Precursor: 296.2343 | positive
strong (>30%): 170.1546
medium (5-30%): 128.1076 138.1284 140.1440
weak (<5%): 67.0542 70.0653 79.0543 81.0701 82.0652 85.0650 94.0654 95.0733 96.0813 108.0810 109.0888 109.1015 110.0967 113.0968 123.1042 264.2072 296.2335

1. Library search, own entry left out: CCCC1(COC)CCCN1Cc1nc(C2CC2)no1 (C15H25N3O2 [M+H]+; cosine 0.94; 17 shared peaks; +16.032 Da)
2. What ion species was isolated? [M+H]+
3. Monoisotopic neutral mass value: 295.2260
4. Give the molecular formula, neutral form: C16H29N3O2
5. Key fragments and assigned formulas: 170.1546 C10H20NO+, 138.1284 C9H16N+, 128.1076 C7H14NO+
6. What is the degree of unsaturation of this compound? 4
7. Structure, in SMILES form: CCCC1(COC)CCCN1Cc1nc(CC(C)C)no1
8. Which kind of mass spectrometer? Bruker timsTOF Pro 2
9. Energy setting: 20/40/60 eV combined
10. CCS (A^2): 175.2
